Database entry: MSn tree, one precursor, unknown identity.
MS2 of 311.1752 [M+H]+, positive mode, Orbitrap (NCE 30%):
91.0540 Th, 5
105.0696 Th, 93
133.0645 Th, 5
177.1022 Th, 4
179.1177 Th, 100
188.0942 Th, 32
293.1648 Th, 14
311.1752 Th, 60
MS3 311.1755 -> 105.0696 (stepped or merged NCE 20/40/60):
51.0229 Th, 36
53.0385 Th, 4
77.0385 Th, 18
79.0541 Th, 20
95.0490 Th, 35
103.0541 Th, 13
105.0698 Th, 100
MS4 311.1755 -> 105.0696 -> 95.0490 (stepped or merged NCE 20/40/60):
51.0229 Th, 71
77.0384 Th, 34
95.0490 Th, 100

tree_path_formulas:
C19H23N2O2+ -(C11H14N2O2)-> C8H9+
formula: C19H22N2O2
smiles: C1CN(c2ccccc2NC(=O)CCc2ccccc2)CCO1
